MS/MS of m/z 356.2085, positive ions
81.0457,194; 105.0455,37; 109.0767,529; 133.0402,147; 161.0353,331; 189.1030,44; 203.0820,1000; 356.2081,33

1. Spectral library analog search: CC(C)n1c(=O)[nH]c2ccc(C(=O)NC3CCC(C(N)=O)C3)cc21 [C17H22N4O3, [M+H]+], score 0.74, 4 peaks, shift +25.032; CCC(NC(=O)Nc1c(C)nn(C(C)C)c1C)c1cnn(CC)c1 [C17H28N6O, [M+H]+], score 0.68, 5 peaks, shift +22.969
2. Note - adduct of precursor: [M+H]+
3. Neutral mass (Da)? 355.2008
4. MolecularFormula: C19H25N5O2
5. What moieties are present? amide, benzene ring, imidazole, pyrazole
6. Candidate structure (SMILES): C(C)(C)n1c(=O)[nH]c2ccc(C(=O)N(CC)Cc3cnn(CC)c3)cc21
7. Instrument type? Bruker timsTOF Pro 2
8. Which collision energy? stepped 20/40/60 eV
9. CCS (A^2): 192.7
